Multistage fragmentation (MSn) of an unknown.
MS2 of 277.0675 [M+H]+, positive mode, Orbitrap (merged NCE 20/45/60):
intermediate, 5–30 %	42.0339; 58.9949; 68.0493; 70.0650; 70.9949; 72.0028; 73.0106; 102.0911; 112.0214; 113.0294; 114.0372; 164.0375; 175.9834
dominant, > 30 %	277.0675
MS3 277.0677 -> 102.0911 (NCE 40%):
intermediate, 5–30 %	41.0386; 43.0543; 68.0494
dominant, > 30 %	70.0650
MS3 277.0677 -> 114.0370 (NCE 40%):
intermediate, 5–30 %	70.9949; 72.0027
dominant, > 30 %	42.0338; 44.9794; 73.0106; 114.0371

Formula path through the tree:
C10H17N2O3S2+ -(C5H5NO2S2)-> C5H12NO+
C10H17N2O3S2+ -(C5H9NO3S)-> C5H8NS+
formula: C10H16N2O3S2
smiles: COC1CCN(S(=O)(=O)c2sc(C)nc2C)C1
